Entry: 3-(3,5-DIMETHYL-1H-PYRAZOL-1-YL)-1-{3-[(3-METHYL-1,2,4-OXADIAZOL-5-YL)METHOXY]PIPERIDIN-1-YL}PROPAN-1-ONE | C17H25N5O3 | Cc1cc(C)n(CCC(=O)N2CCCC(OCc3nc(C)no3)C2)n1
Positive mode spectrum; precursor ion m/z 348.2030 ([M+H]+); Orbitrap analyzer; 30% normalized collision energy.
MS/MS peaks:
(84.0809,7) C5H10N+ / (97.0762,21) C5H9N2+ / (138.0916,11) C8H12NO+ / (151.0868,100) C8H11N2O+ / (252.1346,13) C12H18N3O3+
